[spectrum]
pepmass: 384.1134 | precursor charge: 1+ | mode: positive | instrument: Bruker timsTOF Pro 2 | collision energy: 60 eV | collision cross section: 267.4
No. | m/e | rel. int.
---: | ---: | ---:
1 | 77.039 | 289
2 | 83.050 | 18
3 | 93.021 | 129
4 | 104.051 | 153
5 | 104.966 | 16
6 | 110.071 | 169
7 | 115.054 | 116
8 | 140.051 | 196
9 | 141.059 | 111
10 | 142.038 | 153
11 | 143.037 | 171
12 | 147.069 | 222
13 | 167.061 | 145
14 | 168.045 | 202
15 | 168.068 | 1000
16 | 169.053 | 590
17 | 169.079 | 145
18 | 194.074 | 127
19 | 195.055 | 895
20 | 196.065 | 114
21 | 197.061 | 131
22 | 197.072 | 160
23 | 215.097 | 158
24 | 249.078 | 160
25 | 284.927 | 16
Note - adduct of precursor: [M+H]+
So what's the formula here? C18H17N5O3S
Main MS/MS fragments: 197.072 C12H9N2O+, 167.061 C11H7N2+, 110.071 C5H8N3+, 77.039 C6H5+
SMILES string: CC(C)n1ccc(NS(=O)(=O)c2cnc3onc(-c4ccccc4)c3c2)n1
